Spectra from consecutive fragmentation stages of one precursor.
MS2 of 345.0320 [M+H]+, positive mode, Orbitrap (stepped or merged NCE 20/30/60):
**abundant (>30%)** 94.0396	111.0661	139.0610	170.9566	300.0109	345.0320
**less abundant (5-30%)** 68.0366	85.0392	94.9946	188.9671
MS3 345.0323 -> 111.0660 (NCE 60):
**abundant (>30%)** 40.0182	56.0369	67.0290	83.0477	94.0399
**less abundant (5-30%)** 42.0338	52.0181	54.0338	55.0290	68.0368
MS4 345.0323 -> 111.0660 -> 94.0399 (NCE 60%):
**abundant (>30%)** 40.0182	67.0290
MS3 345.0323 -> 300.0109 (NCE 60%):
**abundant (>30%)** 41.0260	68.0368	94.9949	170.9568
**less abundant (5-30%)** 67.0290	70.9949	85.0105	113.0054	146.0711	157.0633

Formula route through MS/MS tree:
C11H13N4O5S2+ -(C7H6O5S2)-> C4H7N4+ -(H3N)-> C4H4N3+
C11H13N4O5S2+ -(CH3NO)-> C10H10N3O4S2+
Which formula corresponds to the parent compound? C11H12N4O5S2
Library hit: 5-{[1-(carbamoylmethyl)-1H-pyrazol-4-yl]sulfamoyl}-3-methylthiophene-2-carboxylic acid
Q: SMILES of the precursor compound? Cc1cc(S(=O)(=O)Nc2cnn(CC(N)=O)c2)sc1C(=O)O
